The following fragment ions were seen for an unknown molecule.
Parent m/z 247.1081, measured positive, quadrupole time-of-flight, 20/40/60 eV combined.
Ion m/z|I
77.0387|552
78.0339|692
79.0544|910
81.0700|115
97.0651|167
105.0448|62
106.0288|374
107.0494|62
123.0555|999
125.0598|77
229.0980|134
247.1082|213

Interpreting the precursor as [M+H]+ gives M = 247.1081 - 1.0073, i.e. 246.1008 Da.
Within 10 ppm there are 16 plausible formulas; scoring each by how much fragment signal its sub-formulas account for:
C13H14N2O3 +1.5 ppm, 100%
C10H15FN2O4 -3.1 ppm, 86%
C7H15N6O2P +5.7 ppm, 97%
Fragment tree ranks C13H14N2O3 first (+1.5 ppm, RDBE 8).
My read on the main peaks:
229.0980 C13H13N2O2+, loss of water (H2O)
125.0598 C7H9O2+, loss of C6H6N2O
123.0555 C6H7N2O+, loss of C7H8O2
106.0288 C6H4NO+, loss of C7H11NO2
97.0651 C6H9O+, loss of C7H6N2O2
81.0700 C6H9+, loss of C7H6N2O3
79.0544 C6H7+, loss of C7H8N2O3
78.0339 C5H4N+, loss of C8H11NO3
77.0387 C6H5+, loss of C7H10N2O3
Parts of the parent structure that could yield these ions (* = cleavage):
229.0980 *C(=O)C1CC(NC(=O)c2ccccn2)C2CC12
125.0598 *C1CC(C(=O)O)C2CC12
123.0555 *NC(=O)c1ccccn1
106.0288 *C(=O)c1ccccn1
The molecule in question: rac-(1R,2R,4S,5S)-4-(pyridine-2-amido)bicyclo[3.1.0]hexane-2-carboxylic acid (C13H14N2O3), SMILES O=C(NC1CC(C(=O)O)C2CC12)c1ccccn1.
